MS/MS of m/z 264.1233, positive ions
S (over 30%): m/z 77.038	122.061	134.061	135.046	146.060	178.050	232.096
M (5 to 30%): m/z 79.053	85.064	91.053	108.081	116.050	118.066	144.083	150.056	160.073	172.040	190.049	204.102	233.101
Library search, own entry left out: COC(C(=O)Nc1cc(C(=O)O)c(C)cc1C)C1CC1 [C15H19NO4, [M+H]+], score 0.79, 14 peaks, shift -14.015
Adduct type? [M+H]+
Possible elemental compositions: C14H17NO4 (+1.0 ppm), C9H17F4NO3 (+6.0 ppm), C15H18FNS (+6.2 ppm); 14 CHNOPSFCl formulas within 10 ppm
Formula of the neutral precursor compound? C14H17NO4
Losses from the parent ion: CH4O (methanol) to 232.096
Do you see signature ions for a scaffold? 77.038 = phenyl
Which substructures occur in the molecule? carboxylic acid; amide; methoxy; benzene ring
Deduced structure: COC(C(=O)Nc1ccc(C(=O)O)c(C)c1)C1CC1
Instrument: Bruker timsTOF Pro 2
Which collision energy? 20/40/60 eV combined
Collision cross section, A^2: 164.0
